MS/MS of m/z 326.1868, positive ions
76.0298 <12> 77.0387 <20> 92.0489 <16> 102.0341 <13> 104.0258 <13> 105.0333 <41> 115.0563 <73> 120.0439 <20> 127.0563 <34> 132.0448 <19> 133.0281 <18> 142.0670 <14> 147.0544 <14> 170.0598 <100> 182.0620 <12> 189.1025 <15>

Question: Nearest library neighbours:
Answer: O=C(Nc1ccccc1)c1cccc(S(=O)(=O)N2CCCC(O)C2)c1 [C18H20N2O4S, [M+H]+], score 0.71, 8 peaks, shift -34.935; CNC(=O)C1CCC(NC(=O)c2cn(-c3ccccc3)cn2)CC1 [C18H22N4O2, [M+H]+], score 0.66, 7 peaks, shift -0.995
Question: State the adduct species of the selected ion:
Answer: [M+H]+
Question: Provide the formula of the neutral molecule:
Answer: C19H23N3O2
Question: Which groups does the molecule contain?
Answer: amide; benzene ring; pyridine
Question: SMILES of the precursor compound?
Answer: CCCNC(=O)c1cccc(C(=O)N(c2cccnc2)C(C)C)c1
Question: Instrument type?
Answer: Bruker timsTOF Pro 2
Question: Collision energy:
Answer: 60 eV
Question: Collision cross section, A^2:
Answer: 181.8
